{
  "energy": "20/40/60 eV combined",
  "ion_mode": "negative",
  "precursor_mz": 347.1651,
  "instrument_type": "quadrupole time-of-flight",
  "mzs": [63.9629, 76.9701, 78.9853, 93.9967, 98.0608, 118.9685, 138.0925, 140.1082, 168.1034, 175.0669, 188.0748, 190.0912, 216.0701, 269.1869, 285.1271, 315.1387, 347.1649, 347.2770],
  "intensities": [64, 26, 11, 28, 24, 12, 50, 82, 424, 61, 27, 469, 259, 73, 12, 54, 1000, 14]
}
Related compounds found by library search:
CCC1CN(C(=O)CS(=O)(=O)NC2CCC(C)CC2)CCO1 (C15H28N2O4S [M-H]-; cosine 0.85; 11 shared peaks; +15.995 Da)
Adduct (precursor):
[M-H]-
Formulas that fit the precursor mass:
C15H28N2O5S (+1.4 ppm), C18H25ClN4O (+2.0 ppm), C17H25N4O2P (+2.5 ppm), C15H28F4O2S (-6.4 ppm), C11H21F5N6O (+7.7 ppm); 52 CHNOPSFCl formulas within 10 ppm
Predicted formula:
C15H28N2O5S
Major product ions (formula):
216.0701 C9H14NO3S-, 190.0912 C8H16NO2S-, 175.0669 C7H13NO2S-, 140.1082 C8H14NO-, 63.9629 O2S-
Canonical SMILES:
COC1CC(CO)N(C(=O)CS(=O)(=O)NC2CCC(C)CC2)C1
